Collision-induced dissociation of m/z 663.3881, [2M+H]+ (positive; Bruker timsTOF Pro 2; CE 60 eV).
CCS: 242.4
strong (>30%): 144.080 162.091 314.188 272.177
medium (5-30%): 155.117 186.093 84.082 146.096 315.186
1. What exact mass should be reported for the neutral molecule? 331.1896
2. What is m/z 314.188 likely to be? C18H24N3O2+
3. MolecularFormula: C18H25N3O3
4. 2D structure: CC(=O)NC1CCCN(C(=O)CN2CCc3ccc(CO)cc32)C1
